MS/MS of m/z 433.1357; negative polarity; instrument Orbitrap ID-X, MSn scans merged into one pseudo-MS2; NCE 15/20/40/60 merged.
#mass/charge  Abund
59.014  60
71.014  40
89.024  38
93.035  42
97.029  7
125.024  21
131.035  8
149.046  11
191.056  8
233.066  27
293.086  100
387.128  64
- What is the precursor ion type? [M+HCOO]-
- Formula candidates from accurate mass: C17H24O10 (+1.4 ppm), C16H22F2N4O3S (-1.5 ppm), C17H23F2N2O4P (+3.0 ppm); 63 CHNOPSFCl formulas within 5 ppm
- what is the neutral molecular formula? C17H24O10
- Which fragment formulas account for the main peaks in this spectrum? 293.086 C11H17O9-, 233.066 C9H13O7-, 149.046 C5H9O5-, 125.024 C6H5O3-, 93.035 C6H5O-, 89.024 C3H5O3-, 71.014 C3H3O2-, 59.014 C2H3O2-
- Compound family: Organic oxygen compounds > Organooxygen compounds > Carbohydrates and carbohydrate conjugates
- Present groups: alcohol, glycoside, benzene ring
- Can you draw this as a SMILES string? OCC1(O)COC(OCC2OC(Oc3ccccc3)C(O)C(O)C2O)C1O
